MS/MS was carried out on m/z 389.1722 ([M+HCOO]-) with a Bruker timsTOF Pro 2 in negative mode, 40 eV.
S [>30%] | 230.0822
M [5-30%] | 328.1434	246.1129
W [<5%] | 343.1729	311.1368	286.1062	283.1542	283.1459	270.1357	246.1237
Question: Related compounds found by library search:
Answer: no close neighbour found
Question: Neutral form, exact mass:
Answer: 344.1736
Question: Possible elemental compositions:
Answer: C19H24N2O4 (+1.1 ppm), C16H25FN2O5 (-2.2 ppm), C12H21F5N6 (-2.3 ppm), C15H30ClFO5 (-7.5 ppm), C12H29N2O7P (+8.0 ppm); 51 CHNOPSFCl formulas within 10 ppm
Question: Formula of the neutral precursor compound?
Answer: C19H24N2O4
Question: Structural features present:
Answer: amide; methoxy; benzene ring
Question: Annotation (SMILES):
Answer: COc1ccc(NC(=O)C2C3CCCC32)cc1OCC(=O)NC1CC1
